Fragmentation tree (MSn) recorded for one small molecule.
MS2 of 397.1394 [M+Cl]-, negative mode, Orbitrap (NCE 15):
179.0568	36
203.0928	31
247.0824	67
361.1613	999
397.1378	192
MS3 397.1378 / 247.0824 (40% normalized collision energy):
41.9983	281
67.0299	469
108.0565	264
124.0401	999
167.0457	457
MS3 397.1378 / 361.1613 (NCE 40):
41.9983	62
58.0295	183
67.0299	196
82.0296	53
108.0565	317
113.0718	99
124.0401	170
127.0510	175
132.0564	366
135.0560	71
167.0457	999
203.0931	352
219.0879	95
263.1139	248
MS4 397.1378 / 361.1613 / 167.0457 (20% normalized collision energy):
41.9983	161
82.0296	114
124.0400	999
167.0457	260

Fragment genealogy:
C16H22ClN6O4-, minus C5H11ClN2O gives C11H11N4O3-
C16H22ClN6O4-, minus ClH gives C16H21N6O4-, minus C9H14N4O gives C7H7N2O3-
- What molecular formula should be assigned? C16H22N6O4
- Anyone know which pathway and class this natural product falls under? Amino acids and Peptides > Small peptides > Tripeptides
- Proposed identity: protirelin
- Give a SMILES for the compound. N(C(=O)C1CCC(=O)N1)C(Cc1cnc[nH]1)C(=O)N1CCCC1C(N)=O
